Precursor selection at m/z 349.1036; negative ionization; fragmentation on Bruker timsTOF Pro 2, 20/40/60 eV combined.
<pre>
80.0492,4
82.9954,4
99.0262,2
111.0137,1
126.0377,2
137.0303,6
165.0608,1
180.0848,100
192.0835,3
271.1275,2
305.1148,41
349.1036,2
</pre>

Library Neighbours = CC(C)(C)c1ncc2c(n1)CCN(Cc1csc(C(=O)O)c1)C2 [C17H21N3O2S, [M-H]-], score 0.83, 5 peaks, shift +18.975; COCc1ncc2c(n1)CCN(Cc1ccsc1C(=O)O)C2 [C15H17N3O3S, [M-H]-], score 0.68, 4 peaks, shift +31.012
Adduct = [M-H]-
Neutral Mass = 350.1123
Formula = C17H22N2O2S2
Precursor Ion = C17H21N2O2S2-
Groups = carboxylic acid; tertiary amine; piperidine; thiophene; thiazole
Smiles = CC(C)c1csc(C2CCCN(Cc3ccsc3C(=O)O)C2)n1
